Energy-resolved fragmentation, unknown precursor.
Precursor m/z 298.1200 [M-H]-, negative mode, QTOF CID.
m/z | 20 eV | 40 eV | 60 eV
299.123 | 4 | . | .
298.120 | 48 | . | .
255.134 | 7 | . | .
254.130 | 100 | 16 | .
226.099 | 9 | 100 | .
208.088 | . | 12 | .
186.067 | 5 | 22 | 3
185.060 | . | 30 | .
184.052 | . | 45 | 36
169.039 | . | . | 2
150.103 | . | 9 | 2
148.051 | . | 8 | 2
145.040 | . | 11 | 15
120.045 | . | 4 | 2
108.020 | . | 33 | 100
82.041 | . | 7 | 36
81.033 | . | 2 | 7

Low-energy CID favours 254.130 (C15H16N3O-), whereas high-energy CID favours 108.020 (C4H2N3O-).
Determine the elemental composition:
C16H17N3O3
Name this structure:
3-{[1-(cyclobutylmethyl)-1H-pyrazol-5-yl]carbamoyl}benzoic acid
Structure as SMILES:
c1ccc(C(=O)Nc2ccnn2CC2CCC2)cc1C(=O)O
